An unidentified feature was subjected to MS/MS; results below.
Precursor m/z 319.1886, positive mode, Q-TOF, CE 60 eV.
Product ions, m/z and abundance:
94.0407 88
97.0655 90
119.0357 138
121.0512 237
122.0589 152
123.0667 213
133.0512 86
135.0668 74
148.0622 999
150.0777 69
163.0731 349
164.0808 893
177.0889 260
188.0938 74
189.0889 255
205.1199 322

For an [M+H]+ ion, the uncharged species has mass 319.1886 - 1.0073 = 318.1813 Da.
Exam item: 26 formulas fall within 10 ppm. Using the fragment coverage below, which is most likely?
C17H25F3O2 +2.1 ppm, 53%
C13H27N4O3P -2.4 ppm, 67%
C15H22N6O2 +2.8 ppm, 100%
C14H27ClN4O2 -2.9 ppm, 56%
C14H26N2O6 +7.0 ppm, 95%
C15H22N6O2 is favoured by the fragmentation data (+2.8 ppm; RDBE 8).
Key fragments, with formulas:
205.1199 C9H13N6+, loss of C6H10O2
189.0889 C8H9N6+, loss of C7H14O2
177.0889 C7H9N6+, loss of C8H14O2
163.0731 C6H7N6+, loss of C9H16O2
148.0622 C6H6N5+, loss of C9H17NO2
122.0589 C7H8NO+, loss of C8H15N5O
119.0357 C5H3N4+, loss of C10H20N2O2
Rough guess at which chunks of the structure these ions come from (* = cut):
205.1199 *C(C)CN(*)c1nc(N)c2cnn(C)c2n1
189.0889 *CN(C*)c1nc(N)c2cnn(C)c2n1
163.0731 *N(*)c1nc(N)c2cnn(C)c2n1
148.0622 *c1nc(N)c2cnn(C)c2n1
The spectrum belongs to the C15H22N6O2 compound CC1CN(c2nc(N)c3cnn(C)c3n2)CC2(CCCOC2)O1.
